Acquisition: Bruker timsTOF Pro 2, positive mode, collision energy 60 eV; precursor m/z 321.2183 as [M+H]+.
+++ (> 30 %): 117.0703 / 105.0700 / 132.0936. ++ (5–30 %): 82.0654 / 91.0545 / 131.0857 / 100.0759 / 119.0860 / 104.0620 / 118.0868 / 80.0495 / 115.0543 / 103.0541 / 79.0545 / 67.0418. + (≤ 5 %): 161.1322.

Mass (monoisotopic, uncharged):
320.2100
Formulas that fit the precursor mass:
C15H29FN2O4 (-0.4 ppm), C18H28N2O3 (+3.2 ppm), C12H29N6O2P (+6.4 ppm), C11H25FN8O2 (+8.0 ppm), C13H26F2N6O (-8.1 ppm); 15 CHNOPSFCl formulas within 10 ppm
What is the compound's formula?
C18H28N2O3
Precursor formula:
C18H29N2O3+
Can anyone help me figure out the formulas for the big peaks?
132.0936 C10H12+; 131.0857 C10H11+; 119.0860 C9H11+; 118.0868 C5H12NO2+; 117.0703 C9H9+; 100.0759 C5H10NO+; 91.0545 C7H7+; 82.0654 C5H8N+
Top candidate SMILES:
CCC(C)(C)c1ccc(CNC(=O)N2CC(O)CC2CO)cc1
